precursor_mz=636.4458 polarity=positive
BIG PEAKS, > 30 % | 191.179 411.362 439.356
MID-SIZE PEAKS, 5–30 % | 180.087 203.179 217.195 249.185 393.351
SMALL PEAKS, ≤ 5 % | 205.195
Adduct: [M+NH4]+
Candidate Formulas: C36H57F2N2O2P (-1.0 ppm), C36H58O8 (-1.9 ppm), C31H60FN4O3PS (+1.9 ppm), C39H61Cl2F (-2.4 ppm), C29H58ClF3N4O4 (+3.4 ppm); 105 CHNOPSFCl formulas within 5 ppm
Formula: C36H58O8
Precursor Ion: C36H62NO8+
Np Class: Terpenoids; Triterpenoids; Oleanane triterpenoids
Smiles: CC1(C)CCC2(C(=O)OC3OC(CO)C(O)C(O)C3O)CCC3(C)C(=CCC4C5(C)CCC(O)C(C)(C)C5CCC43C)C2C1
Instrument: Orbitrap ID-X
Collision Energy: 20% (normalized)
